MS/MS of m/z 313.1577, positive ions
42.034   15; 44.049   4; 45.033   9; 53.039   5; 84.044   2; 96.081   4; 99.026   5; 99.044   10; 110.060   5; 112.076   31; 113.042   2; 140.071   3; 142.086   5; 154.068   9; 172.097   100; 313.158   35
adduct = [M+H]+
neutral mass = 312.1508
formula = C15H24N2O3S
groups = carboxylic acid; methoxy; tertiary amine; piperidine; thiazole
smiles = CC(C)(C)c1csc(CN2CCC(OC)(C(=O)O)CC2)n1
instrument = Orbitrap ID-X, MSn scans merged into one pseudo-MS2
collision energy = stepped or merged NCE 20/30/40/60
